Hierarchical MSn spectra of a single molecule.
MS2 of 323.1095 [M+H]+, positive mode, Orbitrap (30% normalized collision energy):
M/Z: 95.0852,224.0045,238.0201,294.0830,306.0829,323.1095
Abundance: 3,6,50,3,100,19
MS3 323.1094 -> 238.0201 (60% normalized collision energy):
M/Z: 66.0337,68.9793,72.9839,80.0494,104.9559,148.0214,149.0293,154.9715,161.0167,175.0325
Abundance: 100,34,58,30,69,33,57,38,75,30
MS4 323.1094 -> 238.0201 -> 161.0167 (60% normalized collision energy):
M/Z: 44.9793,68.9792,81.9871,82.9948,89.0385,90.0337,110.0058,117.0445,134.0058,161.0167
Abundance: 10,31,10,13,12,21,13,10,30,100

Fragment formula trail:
C15H20ClN4S+ -(C5H11N)-> C10H9ClN3S+ -(C2H4ClN)-> C8H5N2S+
What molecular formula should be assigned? C15H19ClN4S
Resolved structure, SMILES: Clc1ccc(-c2ccc(N3CCCC(C(C)N)C3)nn2)s1
